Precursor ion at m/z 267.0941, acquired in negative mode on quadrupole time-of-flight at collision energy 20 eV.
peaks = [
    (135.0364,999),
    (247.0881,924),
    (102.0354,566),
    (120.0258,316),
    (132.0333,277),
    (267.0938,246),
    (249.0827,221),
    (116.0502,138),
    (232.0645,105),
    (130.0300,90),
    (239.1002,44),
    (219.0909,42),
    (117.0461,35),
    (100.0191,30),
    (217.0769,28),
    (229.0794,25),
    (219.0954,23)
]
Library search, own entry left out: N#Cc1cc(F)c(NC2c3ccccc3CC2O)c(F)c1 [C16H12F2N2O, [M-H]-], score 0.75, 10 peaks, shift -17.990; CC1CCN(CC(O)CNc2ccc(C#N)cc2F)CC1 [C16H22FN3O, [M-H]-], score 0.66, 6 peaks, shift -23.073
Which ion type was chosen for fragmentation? [M-H]-
Formula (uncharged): C16H13FN2O
Top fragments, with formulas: 249.0827 C16H10FN2-, 247.0881 C16H11N2O-, 135.0364 C7H4FN2-, 120.0258 C7H3FN-, 102.0354 C7H4N-
Ring/double-bond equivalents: 11
Propose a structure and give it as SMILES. c1cccc2c1CC(O)C2Nc1ccc(C#N)cc1F
Substance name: 3-fluoro-4-{[(1R,2S)-2-hydroxy-2,3-dihydro-1H-inden-1-yl]amino}benzonitrile
